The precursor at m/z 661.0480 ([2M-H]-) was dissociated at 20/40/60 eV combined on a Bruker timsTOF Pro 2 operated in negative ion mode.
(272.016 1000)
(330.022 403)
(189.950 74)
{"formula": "C13H14ClNO5S", "smiles": "O(CC(=O)O)c1ccc(S(=O)(=O)N(C)CC#CC)cc1Cl", "name": "2-{4-[(but-2-yn-1-yl)(methyl)sulfamoyl]-2-chlorophenoxy}acetic acid"}
